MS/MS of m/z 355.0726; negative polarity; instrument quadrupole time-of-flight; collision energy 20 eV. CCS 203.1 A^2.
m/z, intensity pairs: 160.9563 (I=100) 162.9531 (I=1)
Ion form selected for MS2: [M-H]-. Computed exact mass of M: 356.0807. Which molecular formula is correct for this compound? C15H18Cl2N4O2. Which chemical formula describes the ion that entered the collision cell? C15H17Cl2N4O2-. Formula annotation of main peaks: 160.9563 C6H3Cl2O-. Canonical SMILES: O=c1nc(C2CCCCN2CCOc2ccc(Cl)cc2Cl)[nH][nH]1. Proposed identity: 5-{1-[2-(2,4-dichlorophenoxy)ethyl]piperidin-2-yl}-2,3-dihydro-1H-1,2,4-triazol-3-one.
